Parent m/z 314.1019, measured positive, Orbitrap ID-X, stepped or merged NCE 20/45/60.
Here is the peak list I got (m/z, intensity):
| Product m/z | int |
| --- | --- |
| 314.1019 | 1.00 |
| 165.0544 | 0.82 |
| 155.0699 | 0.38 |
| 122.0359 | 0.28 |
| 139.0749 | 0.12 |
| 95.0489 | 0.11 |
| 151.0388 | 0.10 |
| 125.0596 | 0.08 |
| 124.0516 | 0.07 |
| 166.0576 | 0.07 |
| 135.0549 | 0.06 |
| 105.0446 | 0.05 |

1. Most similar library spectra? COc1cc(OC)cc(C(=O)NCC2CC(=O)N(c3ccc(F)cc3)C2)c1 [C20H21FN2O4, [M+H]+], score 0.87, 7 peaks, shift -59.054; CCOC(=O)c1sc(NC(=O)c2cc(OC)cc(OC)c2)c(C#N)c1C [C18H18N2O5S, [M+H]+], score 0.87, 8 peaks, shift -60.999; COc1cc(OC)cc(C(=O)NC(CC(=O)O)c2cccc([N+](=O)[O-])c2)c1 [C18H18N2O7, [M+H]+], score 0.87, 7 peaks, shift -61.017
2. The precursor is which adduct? [M+H]+
3. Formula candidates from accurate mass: C17H15NO5 (-1.3 ppm), C11H24NO3PS2 (+3.5 ppm), C7H17Cl2N9O (+4.2 ppm); 25 CHNOPSFCl formulas within 5 ppm
4. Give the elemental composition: C17H15NO5
5. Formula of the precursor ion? C17H16NO5+
6. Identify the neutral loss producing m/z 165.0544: C8H7NO2
7. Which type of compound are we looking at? Organoheterocyclic compounds > Isocoumarans
8. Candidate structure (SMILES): COc1cc(OC)cc(C(=O)Nc2ccc3c(c2)COC3=O)c1
9. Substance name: 3,5-dimethoxy-N-(1-oxo-1,3-dihydro-2-benzofuran-5-yl)benzamide
